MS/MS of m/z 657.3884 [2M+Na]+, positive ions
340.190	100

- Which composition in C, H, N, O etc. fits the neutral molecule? C19H27NO3
- Which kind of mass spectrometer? Bruker timsTOF Pro 2
- Which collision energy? 20 eV
- CCS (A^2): 259.5
